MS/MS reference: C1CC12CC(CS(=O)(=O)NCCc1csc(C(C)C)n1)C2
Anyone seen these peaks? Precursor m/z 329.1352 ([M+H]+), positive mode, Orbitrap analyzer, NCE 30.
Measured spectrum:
329.135 12
265.173 2
233.041 11
171.095 4
169.080 5
154.069 11
142.069 8
140.053 8
95.085 100
93.070 14
67.054 59
55.054 5
